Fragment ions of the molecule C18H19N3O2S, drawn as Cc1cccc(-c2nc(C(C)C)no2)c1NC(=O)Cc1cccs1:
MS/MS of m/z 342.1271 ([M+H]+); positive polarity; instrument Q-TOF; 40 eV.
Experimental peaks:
ms2 = {97.011: (100, "C5H5S+"), 99.007: 5, 106.065: (6, "C7H8N+"), 121.076: 7, 132.045: (6, "C8H6NO+"), 133.077: (9, "C8H9N2+"), 134.061: (50, "C8H8NO+"), 149.071: 19, 175.124: (8, "C11H15N2+"), 218.130: (6, "C12H16N3O+")}
CCS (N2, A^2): 175.2
